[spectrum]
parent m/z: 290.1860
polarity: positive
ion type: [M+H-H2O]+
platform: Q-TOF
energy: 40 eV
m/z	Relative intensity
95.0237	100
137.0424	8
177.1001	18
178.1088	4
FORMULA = C16H25N3O3
GROUPS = carboxylic acid, amide, pyrazole
SMILES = OC(=O)C(NC(=O)c1cnn(C2CCCCC2)c1)C(C)(C)C
